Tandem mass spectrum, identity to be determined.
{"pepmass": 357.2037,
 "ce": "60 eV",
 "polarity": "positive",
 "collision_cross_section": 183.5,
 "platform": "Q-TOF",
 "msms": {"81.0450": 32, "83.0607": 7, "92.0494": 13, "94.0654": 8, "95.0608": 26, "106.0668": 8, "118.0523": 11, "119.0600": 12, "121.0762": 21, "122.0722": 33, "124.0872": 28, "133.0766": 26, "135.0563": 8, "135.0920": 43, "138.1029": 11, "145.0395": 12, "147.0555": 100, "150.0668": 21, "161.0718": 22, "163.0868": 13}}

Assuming [M+H]+, what neutral mass results? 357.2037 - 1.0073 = 356.1964 Da.
Exam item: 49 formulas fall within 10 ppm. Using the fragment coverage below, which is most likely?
C18H24N6O2 +1.0 ppm, 98%
C15H25FN6O3 -2.2 ppm, 97%
C13H25ClN10 +3.4 ppm, 96%
Candidates C18H24N6O2 and C15H25FN6O3 share identical fragment coverage; final call C18H24N6O2 (+1.0 ppm, RDBE 10).
Fragment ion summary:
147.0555 C8H7N2O+, loss of C10H18N4O
135.0920 C8H11N2+, loss of C10H14N4O2
124.0872 C6H10N3+, loss of C12H15N3O2
122.0722 C6H8N3+, loss of C12H17N3O2
81.0450 C4H5N2+, loss of C14H20N4O2
Substructures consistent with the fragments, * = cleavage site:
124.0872 *N1CCn2cncc2C1
122.0722 *N1CCn2cncc2C1
81.0450 *c1ccnn1C
Assigned: (5S,6S)-1-ethyl-5-{5H,6H,7H,8H-imidazo[1,5-a]pyrazine-7-carbonyl}-6-(1-methyl-1H-pyrazol-5-yl)piperidin-2-one / C18H24N6O2 / CCN1C(=O)CCC(C(=O)N2CCn3cncc3C2)C1c1ccnn1C
